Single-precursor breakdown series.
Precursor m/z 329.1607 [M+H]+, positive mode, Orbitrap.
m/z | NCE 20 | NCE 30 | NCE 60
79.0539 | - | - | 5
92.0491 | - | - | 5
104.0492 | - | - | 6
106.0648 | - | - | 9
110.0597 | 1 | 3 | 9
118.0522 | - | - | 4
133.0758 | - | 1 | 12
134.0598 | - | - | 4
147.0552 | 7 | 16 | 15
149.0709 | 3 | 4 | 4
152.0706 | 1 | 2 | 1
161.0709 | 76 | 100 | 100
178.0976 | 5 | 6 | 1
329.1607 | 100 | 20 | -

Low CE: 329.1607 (C17H21N4O3+) most intense. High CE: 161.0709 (C9H9N2O+) most intense.
Q: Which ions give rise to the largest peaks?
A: 161.0709 C9H9N2O+, 147.0552 C8H7N2O+, 133.0758 C8H9N2+
Q: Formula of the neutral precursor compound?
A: C17H20N4O3
Q: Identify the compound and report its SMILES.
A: C(CC(=O)NCc1ccc(-c2ccnn2C)o1)c1c(C)noc1C
